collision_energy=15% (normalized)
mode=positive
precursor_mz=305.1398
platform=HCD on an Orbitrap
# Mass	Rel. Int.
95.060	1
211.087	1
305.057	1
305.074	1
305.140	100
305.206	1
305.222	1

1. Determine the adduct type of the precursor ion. [M+H]+
2. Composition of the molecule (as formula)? C18H16N4O
3. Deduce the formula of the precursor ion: C18H17N4O+
4. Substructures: amide, benzene ring, pyridine
5. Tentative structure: Cc1nnccc1C(=O)Nc1ccc(Cc2ccncc2)cc1
